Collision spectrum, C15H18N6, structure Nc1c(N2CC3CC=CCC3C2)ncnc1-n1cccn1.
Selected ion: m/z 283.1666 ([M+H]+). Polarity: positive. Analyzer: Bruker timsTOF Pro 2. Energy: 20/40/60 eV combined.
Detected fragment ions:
mz <- c(135.067, 136.063, 162.078, 172.062, 186.078, 189.089, 212.094, 283.167)
intensity <- c(5, 6, 6, 8, 8, 11, 4, 100)
ion <- c("C6H7N4+", NA, "C7H8N5+", "C8H6N5+", "C9H8N5+", "C8H9N6+", "C11H10N5+", "C15H19N6+")
CCS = 165.1
